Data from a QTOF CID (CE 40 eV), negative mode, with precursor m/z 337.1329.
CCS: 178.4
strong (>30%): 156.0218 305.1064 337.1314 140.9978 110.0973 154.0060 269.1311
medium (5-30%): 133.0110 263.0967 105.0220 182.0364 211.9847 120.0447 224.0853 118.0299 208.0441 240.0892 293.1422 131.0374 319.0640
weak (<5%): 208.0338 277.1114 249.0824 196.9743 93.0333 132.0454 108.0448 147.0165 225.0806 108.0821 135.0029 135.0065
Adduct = [M-H]-
Formula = C17H23ClN2O3
Smiles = COc1ccc(Cl)c(N2CCN(CC3(CC(=O)O)CC3)CC2)c1
